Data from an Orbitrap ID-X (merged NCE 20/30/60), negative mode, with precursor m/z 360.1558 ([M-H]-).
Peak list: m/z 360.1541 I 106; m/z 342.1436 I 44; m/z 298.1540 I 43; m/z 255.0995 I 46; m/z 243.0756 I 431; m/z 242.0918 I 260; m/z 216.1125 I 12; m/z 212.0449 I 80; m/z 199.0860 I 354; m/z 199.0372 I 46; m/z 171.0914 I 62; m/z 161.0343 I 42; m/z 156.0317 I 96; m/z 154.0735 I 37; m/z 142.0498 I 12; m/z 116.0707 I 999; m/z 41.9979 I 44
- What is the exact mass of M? 361.1638
- Which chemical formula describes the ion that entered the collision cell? C18H22N3O5-
- Annotate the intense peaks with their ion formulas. 342.1436 C18H20N3O4-; 298.1540 C17H20N3O2-; 243.0756 C13H11N2O3-; 242.0918 C13H12N3O2-; 199.0860 C12H11N2O-; 171.0914 C11H11N2-; 116.0707 C5H10NO2-; 41.9979 CNO-
- Which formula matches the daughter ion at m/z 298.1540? C17H20N3O2-
- Which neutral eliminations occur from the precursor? H2O (water) to 342.1436
- Characteristic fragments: 41.9979 = cyanate
- Predicted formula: C18H23N3O5
- Ring/double-bond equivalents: 9
- Chemotaxonomic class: Organic acids and derivatives / Carboxylic acids and derivatives
- Does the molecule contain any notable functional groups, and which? carboxylic acid; amide; benzene ring; pyrimidine
- Resolved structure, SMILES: CC(C)C(NC(=O)C(C(C)C)n1c(=O)[nH]c2ccccc2c1=O)C(=O)O
